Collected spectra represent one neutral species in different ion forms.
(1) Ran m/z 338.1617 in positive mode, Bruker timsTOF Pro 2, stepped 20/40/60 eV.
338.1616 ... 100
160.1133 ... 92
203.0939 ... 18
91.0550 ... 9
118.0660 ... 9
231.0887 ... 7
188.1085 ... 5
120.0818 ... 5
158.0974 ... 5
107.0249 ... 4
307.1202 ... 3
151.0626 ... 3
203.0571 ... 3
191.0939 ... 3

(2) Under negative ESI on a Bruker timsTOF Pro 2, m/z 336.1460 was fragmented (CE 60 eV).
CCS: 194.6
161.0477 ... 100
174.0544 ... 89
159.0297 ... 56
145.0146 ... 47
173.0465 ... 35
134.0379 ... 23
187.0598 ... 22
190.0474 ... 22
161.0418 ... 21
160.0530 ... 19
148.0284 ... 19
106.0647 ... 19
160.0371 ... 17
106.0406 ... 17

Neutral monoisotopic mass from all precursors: 337.1544 from 338.1617 as [M+H]+; 337.1533 from 336.1460 as [M-H]-.
Formula	C18H19N5O2
Fragments	from the [M-H]- precursor, 190.0474 C8H6N4O2-; 187.0598 C9H7N4O-; 173.0465 C8H5N4O-; 159.0297 C7H3N4O-; 145.0146 C6HN4O-
Smiles	Cc1ccc(N2CCCC(Nc3ncnc4onc(C)c34)C2=O)cc1
